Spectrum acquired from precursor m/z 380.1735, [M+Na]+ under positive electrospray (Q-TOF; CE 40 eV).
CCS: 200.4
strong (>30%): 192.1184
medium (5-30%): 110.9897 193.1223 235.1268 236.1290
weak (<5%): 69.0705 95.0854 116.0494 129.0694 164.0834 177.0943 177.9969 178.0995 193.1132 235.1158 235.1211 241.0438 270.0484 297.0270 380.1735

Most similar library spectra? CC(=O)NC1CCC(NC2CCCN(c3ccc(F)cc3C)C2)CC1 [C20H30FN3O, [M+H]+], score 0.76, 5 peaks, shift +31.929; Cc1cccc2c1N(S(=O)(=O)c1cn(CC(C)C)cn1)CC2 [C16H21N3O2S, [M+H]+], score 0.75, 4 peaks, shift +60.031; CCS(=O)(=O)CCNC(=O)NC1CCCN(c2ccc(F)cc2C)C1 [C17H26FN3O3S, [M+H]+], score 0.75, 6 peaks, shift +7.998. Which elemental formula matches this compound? C20H24FN3O2. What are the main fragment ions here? 193.1132 C11H14FN2+; 192.1184 C12H15FN+; 69.0705 C5H9+. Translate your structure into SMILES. Cc1cc(F)ccc1N1CCCC(NC(=O)c2noc3c2CCCC3)C1.
